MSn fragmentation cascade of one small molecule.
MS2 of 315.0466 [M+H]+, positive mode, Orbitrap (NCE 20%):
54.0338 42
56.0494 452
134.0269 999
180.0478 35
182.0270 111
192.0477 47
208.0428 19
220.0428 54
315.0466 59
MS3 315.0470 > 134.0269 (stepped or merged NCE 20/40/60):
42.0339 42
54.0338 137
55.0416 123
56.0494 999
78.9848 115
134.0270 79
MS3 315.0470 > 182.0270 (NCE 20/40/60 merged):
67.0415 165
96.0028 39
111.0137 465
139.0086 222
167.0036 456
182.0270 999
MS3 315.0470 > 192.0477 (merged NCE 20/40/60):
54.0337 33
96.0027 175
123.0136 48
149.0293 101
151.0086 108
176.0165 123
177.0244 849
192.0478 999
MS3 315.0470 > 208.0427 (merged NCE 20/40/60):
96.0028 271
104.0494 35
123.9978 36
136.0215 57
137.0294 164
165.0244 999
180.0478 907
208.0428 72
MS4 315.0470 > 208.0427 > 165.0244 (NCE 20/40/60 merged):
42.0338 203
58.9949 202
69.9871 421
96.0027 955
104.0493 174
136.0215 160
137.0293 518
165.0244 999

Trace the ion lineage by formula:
C12H15N2O4S2+ -(C8H7NO2S)-> C4H8NO2S+
C12H15N2O4S2+ -(C4H7NO2S)-> C8H8NO2S+
C12H15N2O4S2+ -(C2H5NO3S)-> C10H10NOS+
C12H15N2O4S2+ -(C2H5NO2S)-> C10H10NO2S+ -(C2H3O)-> C8H7NOS+
1. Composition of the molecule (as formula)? C12H14N2O4S2
2. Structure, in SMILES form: COc1cccc2sc(OC3CN(S(C)(=O)=O)C3)nc12
